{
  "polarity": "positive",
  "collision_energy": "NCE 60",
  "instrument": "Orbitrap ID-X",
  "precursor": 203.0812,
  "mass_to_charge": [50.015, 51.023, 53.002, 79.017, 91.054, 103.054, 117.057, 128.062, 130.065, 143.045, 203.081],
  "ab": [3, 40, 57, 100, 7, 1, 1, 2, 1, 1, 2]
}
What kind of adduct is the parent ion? [M+H]+
Monoisotopic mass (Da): 202.0742
What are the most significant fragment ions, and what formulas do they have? 91.054 C7H7+
What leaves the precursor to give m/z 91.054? C4H4N2O2
Diagnostic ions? 91.054 = benzyl/tropylium
Which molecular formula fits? C11H10N2O2
Count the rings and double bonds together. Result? 8
Best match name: 5-benzyl-1H-pyrazole-3-carboxylic Acid
Propose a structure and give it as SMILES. c1ccccc1Cc1cc(C(=O)O)n[nH]1
